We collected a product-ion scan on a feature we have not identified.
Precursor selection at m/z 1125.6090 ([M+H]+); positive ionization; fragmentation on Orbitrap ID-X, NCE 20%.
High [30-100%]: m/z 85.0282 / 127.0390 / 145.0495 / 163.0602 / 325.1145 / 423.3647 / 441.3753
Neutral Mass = 1124.5979
Precursor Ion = C54H93O24+
Formula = C54H92O24
Rdbe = 9
Class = Steroidal glycosides
Smiles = CC(CCC(OC1OC(CO)C(O)C(O)C1OC1OC(CO)C(O)C(O)C1O)C(C)(C)O)C1CCC2(C)C3CC=C4C(CCC(OC5OC(COC6OC(CO)C(O)C(O)C6O)C(O)C(O)C5O)C4(C)C)C3(C)C(O)CC12C
Name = Mogroside IV
